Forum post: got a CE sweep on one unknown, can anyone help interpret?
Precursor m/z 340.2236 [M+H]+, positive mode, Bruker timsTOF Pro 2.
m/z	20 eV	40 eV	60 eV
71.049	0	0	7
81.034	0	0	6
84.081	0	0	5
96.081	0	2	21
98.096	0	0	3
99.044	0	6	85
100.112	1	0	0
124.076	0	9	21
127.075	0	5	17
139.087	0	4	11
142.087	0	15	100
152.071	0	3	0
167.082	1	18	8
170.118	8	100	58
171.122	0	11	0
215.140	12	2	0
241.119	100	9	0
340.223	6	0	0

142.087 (C7H12NO2+) becomes the base peak at high energy, while 241.119 (C11H17N2O4+) holds that role at low energy.
{"formula": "C17H29N3O4", "smiles": "C(=O)(OCC)C1CCCN(CC(=O)NC(=O)NC2CCCCC2)C1"}
